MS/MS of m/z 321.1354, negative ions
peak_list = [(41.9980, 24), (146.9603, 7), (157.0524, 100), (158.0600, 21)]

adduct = [M-H]-
formula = C18H18N4O2
fragments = 41.9980 CNO-
diagnostic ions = 41.9980 = cyanate
smiles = O=C(Cn1cc(-c2ccccc2)ncc1=O)NCCn1cccc1
instrument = Orbitrap ID-X
collision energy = NCE 60%
